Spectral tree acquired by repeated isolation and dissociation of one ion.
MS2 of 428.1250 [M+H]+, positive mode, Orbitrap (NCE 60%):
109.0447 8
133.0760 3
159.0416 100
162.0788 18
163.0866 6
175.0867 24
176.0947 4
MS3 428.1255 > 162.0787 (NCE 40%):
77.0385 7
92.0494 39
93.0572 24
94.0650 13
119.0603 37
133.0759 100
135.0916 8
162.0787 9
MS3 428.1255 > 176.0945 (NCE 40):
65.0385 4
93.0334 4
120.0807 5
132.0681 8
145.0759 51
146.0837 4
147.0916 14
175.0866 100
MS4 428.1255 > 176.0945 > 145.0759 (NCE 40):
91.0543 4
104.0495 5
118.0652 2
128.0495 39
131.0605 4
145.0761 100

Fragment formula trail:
C19H21F3N3O3S+ -(C10H11F3NO2S)-> C9H10N2O+
C19H21F3N3O3S+ -(C9H9F3NO2S)-> C10H12N2O+ -(CH3O)-> C9H9N2+
formula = C19H20F3N3O3S
smiles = c1coc(-c2c(C)nn(CCNS(=O)(=O)Cc3ccc(C(F)(F)F)cc3)c2C)c1
